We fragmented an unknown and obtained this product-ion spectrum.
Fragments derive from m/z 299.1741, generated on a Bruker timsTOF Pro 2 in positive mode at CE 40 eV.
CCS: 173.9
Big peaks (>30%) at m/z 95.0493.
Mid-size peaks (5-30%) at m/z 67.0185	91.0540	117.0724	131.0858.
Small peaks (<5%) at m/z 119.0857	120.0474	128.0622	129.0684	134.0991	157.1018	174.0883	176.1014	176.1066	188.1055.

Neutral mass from [M+Na]+: 299.1741 - 22.9892 = 276.1849 Da.
Only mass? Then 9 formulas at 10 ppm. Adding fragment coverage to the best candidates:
C9H24N8S +1.5 ppm, 88%
C16H24N2O2 +4.0 ppm, 94%
C11H22F2N6 -9.1 ppm, 90%
Only C16H24N2O2 explains m/z 117.0724, assigning it to C9H9+; C11H22F2N6 does not.
In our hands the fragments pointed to C16H24N2O2: +4.0 ppm, RDBE 6.
Key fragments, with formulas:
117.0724 C9H9+, loss of C7H15N2NaO2
95.0493 C6H7O+, loss of C10H17N2NaO
67.0185 C4H3O+, loss of C12H21N2NaO
Substructures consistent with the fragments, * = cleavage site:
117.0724 *CCC(*)c1ccccc1
All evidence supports C16H24N2O2 with the connectivity CC1(C)CN(C(=O)CCC(N)c2ccccc2)CCO1.
